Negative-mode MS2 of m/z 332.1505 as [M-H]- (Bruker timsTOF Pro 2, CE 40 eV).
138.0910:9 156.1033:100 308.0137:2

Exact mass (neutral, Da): 333.1576
Formulas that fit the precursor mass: C14H19F4N5 (+0.4 ppm), C18H23NO5 (+0.5 ppm), C9H25F2N7S2 (-0.9 ppm); 39 CHNOPSFCl formulas within 10 ppm
Formula: C18H23NO5
Sum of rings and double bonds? 8
Functional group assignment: carboxylic acid, amide, benzene ring, piperidine
Canonical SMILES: C1CCCC(CCC(=O)O)N1C(=O)Cc1ccc2c(c1)OCCO2
